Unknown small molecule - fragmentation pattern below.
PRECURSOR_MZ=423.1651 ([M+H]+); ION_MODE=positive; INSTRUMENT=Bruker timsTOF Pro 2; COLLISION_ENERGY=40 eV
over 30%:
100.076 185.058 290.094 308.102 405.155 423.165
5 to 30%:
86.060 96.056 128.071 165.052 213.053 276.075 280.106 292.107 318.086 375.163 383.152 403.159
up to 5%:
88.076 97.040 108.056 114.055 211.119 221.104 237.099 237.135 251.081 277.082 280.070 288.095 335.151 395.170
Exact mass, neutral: 422.1566. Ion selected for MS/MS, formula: C20H22F3N4O3+. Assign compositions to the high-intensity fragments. 405.155 C20H20F3N4O2+, 308.102 C17H14N3O3+, 185.058 C10H8F3+, 128.071 C6H10NO2+, 100.076 C5H10NO+. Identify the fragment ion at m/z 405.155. C20H20F3N4O2+. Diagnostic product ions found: 100.076 = methylene-morpholinium. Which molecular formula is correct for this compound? C20H21F3N4O3. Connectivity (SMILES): O=C(Cn1ccc(NC(=O)C2(c3cccc(C(F)(F)F)c3)CC2)n1)N1CCOCC1. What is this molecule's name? N-{1-[2-(morpholin-4-yl)-2-oxoethyl]-1H-pyrazol-3-yl}-1-[3-(trifluoromethyl)phenyl]cyclopropane-1-carboxamide.
